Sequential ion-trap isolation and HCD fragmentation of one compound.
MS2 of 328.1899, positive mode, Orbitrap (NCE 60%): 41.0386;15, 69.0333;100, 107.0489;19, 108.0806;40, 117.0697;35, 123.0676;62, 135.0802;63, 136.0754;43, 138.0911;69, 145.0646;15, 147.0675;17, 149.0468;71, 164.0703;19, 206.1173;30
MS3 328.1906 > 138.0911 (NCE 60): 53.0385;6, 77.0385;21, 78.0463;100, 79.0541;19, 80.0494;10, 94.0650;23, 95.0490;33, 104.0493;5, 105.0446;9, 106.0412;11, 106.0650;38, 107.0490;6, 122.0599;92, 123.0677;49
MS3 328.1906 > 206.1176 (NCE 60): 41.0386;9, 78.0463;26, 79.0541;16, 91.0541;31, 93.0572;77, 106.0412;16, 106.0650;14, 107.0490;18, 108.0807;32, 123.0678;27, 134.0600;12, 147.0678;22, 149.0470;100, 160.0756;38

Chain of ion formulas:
C20H26NO3+ -(C12H14O2)-> C8H12NO+
C20H26NO3+ -(C8H10O)-> C12H16NO2+
Question: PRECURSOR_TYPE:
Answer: [M+H]+
Question: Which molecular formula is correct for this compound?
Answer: C20H25NO3
Question: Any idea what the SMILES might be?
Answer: CCc1ccc(OCCCC(=O)Nc2cc(C)ccc2OC)cc1
